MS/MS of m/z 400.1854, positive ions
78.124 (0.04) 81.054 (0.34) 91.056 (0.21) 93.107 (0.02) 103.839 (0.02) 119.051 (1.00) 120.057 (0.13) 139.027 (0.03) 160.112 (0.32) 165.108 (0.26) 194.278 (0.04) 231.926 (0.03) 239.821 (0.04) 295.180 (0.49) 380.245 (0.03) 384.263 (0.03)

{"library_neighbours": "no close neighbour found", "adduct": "[M+Na]+", "candidate_formulas": "C20H23N7O (-0.6 ppm), C19H33ClFNOS (+1.7 ppm), C11H29ClFN7O4 (+2.2 ppm), C17H33ClN3O2P (-9.8 ppm), C14H31Cl2F2N5 (+9.9 ppm); 54 CHNOPSFCl formulas within 10 ppm", "formula": "C20H23N7O", "rdbe": "13", "smiles": "Cc1cccc(C(=O)NCC23CCCC2CN(c2ccc4nnnn4n2)C3)c1", "instrument": "Bruker timsTOF Pro 2", "collision_energy": "40 eV", "ccs": "193.9"}
